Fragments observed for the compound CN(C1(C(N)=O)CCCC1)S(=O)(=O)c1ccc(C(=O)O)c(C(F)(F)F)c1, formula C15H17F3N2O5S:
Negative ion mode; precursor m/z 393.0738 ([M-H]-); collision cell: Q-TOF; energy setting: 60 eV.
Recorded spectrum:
141.1035 21 C7H13N2O-
144.0192 100 C7H3F3-
160.0374 11
174.0539 3
207.9807 6 C7H3F3O2S-
238.0143 3
CCS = 184.1
